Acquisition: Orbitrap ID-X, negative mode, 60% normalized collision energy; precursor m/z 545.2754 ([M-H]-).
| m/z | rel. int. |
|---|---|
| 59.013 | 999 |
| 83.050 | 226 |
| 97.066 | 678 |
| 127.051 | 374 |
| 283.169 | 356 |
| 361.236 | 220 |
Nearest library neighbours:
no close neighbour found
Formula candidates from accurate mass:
C20H40F2N6O9 (+0.4 ppm), C30H42O9 (-0.4 ppm), C24H43F5N4S2 (-4.1 ppm); 145 CHNOPSFCl formulas within 5 ppm
Which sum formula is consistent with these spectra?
C30H42O9
Note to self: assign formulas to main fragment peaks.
97.066 C6H9O-; 83.050 C5H7O-; 59.013 C2H3O2-
Which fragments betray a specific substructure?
59.013 = acetate or sugar cross-ring ion
Q: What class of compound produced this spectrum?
Triterpenoids
Any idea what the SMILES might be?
CC(=O)OC1CC(OC(C)=O)C2(C)C(CC(O)C3(C)C2CCC2(C)C(C4=CC(=O)OC4O)CC4OC423)C1(C)C
